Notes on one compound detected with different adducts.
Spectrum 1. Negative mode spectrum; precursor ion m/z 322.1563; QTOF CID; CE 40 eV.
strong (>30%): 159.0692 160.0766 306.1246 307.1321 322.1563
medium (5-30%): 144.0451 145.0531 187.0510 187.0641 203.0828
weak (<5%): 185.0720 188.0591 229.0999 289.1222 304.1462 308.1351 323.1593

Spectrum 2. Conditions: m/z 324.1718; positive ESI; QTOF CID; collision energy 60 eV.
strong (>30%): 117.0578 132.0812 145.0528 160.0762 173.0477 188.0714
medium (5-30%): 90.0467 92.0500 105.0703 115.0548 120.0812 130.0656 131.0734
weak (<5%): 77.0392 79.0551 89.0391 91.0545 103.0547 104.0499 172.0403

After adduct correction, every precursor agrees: 323.1636 from 322.1563 as [M-H]-; 323.1645 from 324.1718 as [M+H]+.
formula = C19H21N3O2
fragments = from the [M-H]- precursor, 307.1321 C18H17N3O2-, 306.1246 C18H16N3O2-, 160.0766 C10H10NO-, 159.0692 C10H9NO-, 145.0531 C9H7NO-
smiles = c1nc(C(C)NC(=O)c2ccc3c(c2)C(C)(C)C(=O)N3)ccc1C
